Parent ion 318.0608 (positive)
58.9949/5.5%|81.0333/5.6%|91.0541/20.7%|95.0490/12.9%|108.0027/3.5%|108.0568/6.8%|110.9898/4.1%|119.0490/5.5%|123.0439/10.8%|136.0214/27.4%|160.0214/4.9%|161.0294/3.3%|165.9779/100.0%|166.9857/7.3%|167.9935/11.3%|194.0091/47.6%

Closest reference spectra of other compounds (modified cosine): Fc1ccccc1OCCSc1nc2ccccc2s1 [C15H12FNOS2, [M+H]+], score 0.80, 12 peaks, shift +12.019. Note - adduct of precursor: [M+H]+. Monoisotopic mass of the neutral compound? 317.0544. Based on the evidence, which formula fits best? C16H15NO2S2. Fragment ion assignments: 194.0091 C9H8NS2+; 165.9779 C7H4NS2+; 136.0214 C7H6NS+; 95.0490 C6H7O+; 91.0541 C7H7+. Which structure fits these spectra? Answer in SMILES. COc1ccc(OCCSc2nc3ccccc3s2)cc1. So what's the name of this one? 2-{[2-(4-methoxyphenoxy)ethyl]sulfanyl}-1,3-benzothiazole. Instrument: Orbitrap ID-X. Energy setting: NCE 60.
